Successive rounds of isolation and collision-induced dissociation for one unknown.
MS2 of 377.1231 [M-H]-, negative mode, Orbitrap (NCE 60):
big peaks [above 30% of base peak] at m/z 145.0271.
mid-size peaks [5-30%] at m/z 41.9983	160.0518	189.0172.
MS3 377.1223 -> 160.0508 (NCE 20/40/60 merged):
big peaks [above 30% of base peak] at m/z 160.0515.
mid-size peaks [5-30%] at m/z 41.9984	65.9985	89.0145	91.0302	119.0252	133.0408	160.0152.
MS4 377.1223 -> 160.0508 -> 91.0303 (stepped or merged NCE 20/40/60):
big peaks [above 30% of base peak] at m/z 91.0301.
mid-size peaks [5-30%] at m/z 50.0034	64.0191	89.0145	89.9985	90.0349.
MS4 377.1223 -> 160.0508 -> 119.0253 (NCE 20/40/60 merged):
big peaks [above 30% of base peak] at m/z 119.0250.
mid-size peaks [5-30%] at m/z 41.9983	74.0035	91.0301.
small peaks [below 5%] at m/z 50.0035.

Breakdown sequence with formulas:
C18H16F3N4O2- -(C10H10F3NO)-> C8H6N3O- -(C3H3NO)-> C5H3N2-
C18H16F3N4O2- -(C10H10F3NO)-> C8H6N3O- -(C2H3N)-> C6H3N2O-
Q: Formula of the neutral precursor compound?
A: C18H17F3N4O2
Q: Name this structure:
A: N-[6-(3-ethyl-2-oxoimidazolidin-1-yl)pyridin-3-yl]-4-(trifluoromethyl)benzamide
Q: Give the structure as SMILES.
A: c1nc(N2CCN(CC)C2=O)ccc1NC(=O)c1ccc(C(F)(F)F)cc1
